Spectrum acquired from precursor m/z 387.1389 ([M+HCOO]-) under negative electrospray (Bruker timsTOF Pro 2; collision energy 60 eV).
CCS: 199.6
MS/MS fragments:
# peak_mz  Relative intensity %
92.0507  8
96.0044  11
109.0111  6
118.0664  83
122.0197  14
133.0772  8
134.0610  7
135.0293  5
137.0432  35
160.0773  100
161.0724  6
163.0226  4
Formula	C19H22N2O2S
Smiles	CC(=O)Nc1cccc(C(C)NC(=O)C2CC2c2ccc(C)s2)c1
